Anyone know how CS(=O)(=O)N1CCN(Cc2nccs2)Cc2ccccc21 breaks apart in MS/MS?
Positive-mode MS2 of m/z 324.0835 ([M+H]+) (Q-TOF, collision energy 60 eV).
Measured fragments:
strong (>30%): 132.0817 [C9H10N+] 118.0661 [C8H8N+]
medium (5-30%): 117.0582 [C8H7N+] 91.0552 [C7H7+] 131.0648 130.0662 [C9H8N+]
weak (<5%): 159.0925 [C10H11N2+] 105.0712
Collision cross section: 166.2
